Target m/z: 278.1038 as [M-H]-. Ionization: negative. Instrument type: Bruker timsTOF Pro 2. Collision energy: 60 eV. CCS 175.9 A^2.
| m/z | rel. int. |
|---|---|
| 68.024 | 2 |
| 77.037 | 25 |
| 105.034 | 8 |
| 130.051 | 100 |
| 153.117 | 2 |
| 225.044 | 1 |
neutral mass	279.1107
formula	C14H17NO5
rdbe	7
name	4-[(2R)-2-methoxy-2-phenylacetyl]morpholine-3-carboxylic acid
smiles	COC(C(=O)N1CCOCC1C(=O)O)c1ccccc1
